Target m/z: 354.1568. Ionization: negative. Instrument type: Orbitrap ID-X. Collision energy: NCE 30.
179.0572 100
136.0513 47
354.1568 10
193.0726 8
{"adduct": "[M-H]-", "candidate_formulas": "C14H26FNO8 (-0.5 ppm), C18H21N5O3 (-1.0 ppm), C13H30ClN5S2 (+2.7 ppm), C15H30FNO3S2 (-2.9 ppm), C11H26FN7OS2 (+4.6 ppm); 23 CHNOPSFCl formulas within 5 ppm", "formula": "C18H21N5O3", "class": "Imidazopyrimidines / Purines and purine derivatives", "smiles": "CC(C)c1ccc(NC(=O)Cn2cnc3c2c(=O)n(C)c(=O)n3C)cc1"}
